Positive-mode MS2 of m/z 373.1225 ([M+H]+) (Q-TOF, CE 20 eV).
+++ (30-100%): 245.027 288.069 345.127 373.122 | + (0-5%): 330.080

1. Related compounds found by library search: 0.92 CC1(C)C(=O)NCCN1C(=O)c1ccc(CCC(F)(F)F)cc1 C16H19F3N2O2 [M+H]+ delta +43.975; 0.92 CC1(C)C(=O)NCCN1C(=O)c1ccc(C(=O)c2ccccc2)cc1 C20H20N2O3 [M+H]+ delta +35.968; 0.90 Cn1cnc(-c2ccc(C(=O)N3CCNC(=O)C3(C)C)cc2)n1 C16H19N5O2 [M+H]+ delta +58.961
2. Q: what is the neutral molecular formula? C19H20N2O4S
3. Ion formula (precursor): C19H21N2O4S+
4. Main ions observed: 345.127 C18H21N2O3S+; 288.069 C15H14NO3S+; 245.027 C13H9O3S+
5. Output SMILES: CC1(C)C(=O)NCCN1C(=O)c1ccc(-c2ccc3c(c2)OCCO3)s1
